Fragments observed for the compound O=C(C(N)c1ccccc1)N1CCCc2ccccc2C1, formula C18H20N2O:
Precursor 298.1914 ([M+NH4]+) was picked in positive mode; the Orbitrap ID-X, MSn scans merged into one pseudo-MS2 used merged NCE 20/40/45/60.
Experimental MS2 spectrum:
41.039 6
51.023 2
55.054 14
67.029 3
69.070 38
70.029 15
77.039 3
94.040 5
95.049 7
103.042 3
119.060 5
171.055 18
188.082 32
298.191 100
